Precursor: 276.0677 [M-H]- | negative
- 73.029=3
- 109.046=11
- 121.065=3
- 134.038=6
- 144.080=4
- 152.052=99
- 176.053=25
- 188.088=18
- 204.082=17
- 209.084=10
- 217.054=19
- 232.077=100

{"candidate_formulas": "C14H12FNO4 (-0.2 ppm), C8H18Cl2FN3O2 (-3.7 ppm), C12H20ClNS2 (+8.7 ppm); 35 CHNOPSFCl formulas within 10 ppm", "formula": "C14H12FNO4", "smiles": "c1(C)cc(F)cc(C(=O)NCc2ccc(C(=O)O)o2)c1", "instrument": "Bruker timsTOF Pro 2", "collision_energy": "stepped 20/40 eV", "ccs": "165.3"}
